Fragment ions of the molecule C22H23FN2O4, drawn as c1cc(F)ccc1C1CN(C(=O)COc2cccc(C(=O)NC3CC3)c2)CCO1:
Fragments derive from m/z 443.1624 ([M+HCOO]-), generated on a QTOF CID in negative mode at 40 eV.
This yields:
133.030[999][C8H5O2-] 137.041[93][C8H6FO-] 161.024[72][C9H5O3-] 176.071[163][C10H10NO2-] 188.071[80][C11H10NO2-] 198.056[48][C12H8NO2-] 216.067[664][C12H10NO3-]
CCS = 204.2
